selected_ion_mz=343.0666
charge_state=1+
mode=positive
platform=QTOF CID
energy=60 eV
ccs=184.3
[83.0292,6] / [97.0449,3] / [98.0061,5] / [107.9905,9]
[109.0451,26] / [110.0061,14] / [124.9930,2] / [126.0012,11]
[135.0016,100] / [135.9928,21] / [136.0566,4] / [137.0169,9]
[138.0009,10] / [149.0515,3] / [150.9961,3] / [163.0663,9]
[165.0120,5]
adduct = [M+H]+
formula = C16H11FN4O2S
smiles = Cc1ccc(-c2noc(Cn3cnc4sccc4c3=O)n2)cc1F
